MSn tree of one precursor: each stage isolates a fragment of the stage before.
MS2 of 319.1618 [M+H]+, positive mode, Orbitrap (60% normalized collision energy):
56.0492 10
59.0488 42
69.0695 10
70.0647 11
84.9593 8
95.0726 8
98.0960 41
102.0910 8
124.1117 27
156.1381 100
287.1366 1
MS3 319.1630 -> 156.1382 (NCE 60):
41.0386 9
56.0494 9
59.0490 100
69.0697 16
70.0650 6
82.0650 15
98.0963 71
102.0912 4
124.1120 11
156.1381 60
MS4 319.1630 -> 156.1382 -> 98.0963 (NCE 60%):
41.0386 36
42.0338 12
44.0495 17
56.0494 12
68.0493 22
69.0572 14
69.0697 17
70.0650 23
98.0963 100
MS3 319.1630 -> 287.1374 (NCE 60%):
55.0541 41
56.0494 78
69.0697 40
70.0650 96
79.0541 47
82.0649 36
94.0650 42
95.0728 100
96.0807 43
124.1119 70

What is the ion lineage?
C15H22F3N2O2+ -(C6H4F3NO)-> C9H18NO+ -(C3H6O)-> C6H12N+
C15H22F3N2O2+ -(CH4O)-> C14H18F3N2O+
{"formula": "C15H21F3N2O2", "smiles": "COCCN1CCC(COc2cccc(C(F)(F)F)n2)CC1"}
